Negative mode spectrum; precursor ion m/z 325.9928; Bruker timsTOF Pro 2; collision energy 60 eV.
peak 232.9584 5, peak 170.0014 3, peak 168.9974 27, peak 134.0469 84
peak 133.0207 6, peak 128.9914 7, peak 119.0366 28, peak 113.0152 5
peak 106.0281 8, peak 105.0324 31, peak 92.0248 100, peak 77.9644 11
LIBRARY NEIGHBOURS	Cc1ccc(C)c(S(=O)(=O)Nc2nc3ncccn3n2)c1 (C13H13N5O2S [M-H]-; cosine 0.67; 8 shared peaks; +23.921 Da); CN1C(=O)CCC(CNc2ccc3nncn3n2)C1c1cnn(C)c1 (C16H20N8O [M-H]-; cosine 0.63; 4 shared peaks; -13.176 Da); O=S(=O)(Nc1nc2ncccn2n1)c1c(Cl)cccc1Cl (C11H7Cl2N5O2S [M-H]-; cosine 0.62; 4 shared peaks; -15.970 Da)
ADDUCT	[M-H]-
FORMULA	C11H7ClFN5O2S
FRAGMENTS	134.0469 C5H4N5-, 128.9914 C6H3ClF-, 119.0366 C5H3N4-, 77.9644 NO2S-
GROUPS	sulfonamide, benzene ring, pyrimidine, aryl fluoride, aryl chloride
SMILES	O=S(=O)(Nc1nc2ncccn2n1)c1cc(F)ccc1Cl
